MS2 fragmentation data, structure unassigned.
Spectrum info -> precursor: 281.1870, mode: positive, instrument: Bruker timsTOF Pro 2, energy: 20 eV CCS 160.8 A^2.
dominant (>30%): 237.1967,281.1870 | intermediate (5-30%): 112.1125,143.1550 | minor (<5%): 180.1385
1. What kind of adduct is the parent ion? [M+H]+
2. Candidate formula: C15H24N2O3
3. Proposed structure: C1(CN(C)C(=O)C2(C(=O)O)CC=CC2)CCCN1CC
